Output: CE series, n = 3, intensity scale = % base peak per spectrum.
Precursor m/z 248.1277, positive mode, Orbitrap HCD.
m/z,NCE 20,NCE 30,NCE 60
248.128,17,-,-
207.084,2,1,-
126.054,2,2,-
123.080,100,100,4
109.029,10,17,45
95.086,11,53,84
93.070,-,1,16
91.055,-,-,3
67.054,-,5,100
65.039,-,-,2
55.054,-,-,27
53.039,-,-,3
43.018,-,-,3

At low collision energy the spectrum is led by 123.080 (C8H11O+); at high energy, 67.054 (C5H7+) takes over.
Question: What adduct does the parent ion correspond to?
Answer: [M+H-H2O]+
Question: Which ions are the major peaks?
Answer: 123.080 C8H11O+; 109.029 C6H5O2+; 95.086 C7H11+; 93.070 C7H9+; 67.054 C5H7+; 55.054 C4H7+
Question: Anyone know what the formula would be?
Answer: C14H19NO4
Question: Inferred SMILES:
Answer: Cc1occc1C(=O)NC1CCCCCC1C(=O)O
